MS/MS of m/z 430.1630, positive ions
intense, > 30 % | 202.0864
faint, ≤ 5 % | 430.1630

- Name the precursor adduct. [M+H]+
- Formulas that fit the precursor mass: C22H19N7O3 (+1.8 ppm), C15H29Cl2N5O5 (+2.7 ppm), C22H27N3O2S2 (+2.9 ppm), C24H25F2NO2S (-3.9 ppm), C17H19F4N7O2 (+4.9 ppm); 83 CHNOPSFCl formulas within 5 ppm
- MolecularFormula: C22H19N7O3
- Count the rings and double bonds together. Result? 17
- Compound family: Organoheterocyclic compounds > Azoles > Oxazoles
- Please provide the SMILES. COc1ccccc1-c1nc(Cn2nnc(-c3nc(-c4ccccn4)no3)c2C)c(C)o1
- Which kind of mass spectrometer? Orbitrap ID-X
- CE: NCE 15
